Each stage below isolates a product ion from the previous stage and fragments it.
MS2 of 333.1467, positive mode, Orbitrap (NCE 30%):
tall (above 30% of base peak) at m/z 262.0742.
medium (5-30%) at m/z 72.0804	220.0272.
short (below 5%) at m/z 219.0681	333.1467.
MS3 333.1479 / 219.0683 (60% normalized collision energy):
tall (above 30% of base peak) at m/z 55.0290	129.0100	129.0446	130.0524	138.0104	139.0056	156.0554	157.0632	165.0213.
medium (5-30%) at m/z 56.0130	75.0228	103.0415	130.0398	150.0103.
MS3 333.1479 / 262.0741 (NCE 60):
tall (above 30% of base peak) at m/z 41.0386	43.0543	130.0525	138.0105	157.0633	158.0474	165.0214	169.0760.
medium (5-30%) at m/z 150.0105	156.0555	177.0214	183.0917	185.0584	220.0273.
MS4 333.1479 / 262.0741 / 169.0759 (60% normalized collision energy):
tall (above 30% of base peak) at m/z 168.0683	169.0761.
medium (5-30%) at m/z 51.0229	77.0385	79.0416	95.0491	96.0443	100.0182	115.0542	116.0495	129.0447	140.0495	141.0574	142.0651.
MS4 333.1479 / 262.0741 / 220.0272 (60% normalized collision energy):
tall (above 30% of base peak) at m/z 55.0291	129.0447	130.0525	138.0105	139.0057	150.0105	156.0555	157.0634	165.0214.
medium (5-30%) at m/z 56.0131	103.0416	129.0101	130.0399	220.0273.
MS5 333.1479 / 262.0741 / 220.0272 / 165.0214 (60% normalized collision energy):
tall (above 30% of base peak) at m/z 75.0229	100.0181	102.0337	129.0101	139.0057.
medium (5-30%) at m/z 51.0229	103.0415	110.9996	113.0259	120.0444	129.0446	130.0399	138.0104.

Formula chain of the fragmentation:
C17H22ClN4O+, minus C5H10N2O gives C12H12ClN2+
C17H22ClN4O+, minus C4H9N gives C13H13ClN3O+, minus C2H4ClNO gives C11H9N2+
C17H22ClN4O+, minus C4H9N gives C13H13ClN3O+, minus C3H6 gives C10H7ClN3O+, minus C2HNO gives C8H6ClN2+
Question: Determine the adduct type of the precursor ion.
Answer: [M+H]+
Question: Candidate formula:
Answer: C17H21ClN4O
Question: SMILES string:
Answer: CC1CN(C(=O)Nc2cnn(-c3ccccc3Cl)c2C(C)C)C1
